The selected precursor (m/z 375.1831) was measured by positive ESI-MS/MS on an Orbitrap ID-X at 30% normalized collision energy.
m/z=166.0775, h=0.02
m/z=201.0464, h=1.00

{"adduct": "[M+H]+", "formula": "C21H27ClN2O2", "precursor_ion": "C21H28ClN2O2+", "fragments": "201.0464 C13H10Cl+", "smiles": "OCCOCCN1CCN(C(c2ccccc2)c2ccc(Cl)cc2)CC1", "name": "hydroxyzine"}
